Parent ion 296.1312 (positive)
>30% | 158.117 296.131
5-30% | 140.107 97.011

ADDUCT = [M+H]+
FORMULA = C15H21NO3S
FRAGMENTS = 158.117 C8H16NO2+, 140.107 C8H14NO+, 97.011 C5H5S+
RDBE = 6
SMILES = O=C(O)CCC1CCN(C(=O)CCc2cccs2)CC1
INSTRUMENT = Orbitrap ID-X
COLLISION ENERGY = 20% (normalized)
